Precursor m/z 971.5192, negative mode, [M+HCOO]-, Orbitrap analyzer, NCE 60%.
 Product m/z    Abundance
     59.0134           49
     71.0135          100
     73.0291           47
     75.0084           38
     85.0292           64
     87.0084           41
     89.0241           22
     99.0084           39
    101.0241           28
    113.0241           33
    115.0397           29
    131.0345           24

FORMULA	C48H78O17
FRAGMENTS	87.0084 C3H3O3-, 85.0292 C4H5O2-, 73.0291 C3H5O2-, 71.0135 C3H3O2-, 59.0134 C2H3O2-
NP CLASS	Terpenoids; Triterpenoids
SMILES	CC1OC(OC2C(OC3C(OC4CCC5(C)C(CCC6(C)C5CC=C5C7CC(C)(C)CC(O)C7(C)CCC56C)C4(C)C)OC(C(=O)O)C(O)C3O)OC(CO)C(O)C2O)C(O)C(O)C1O
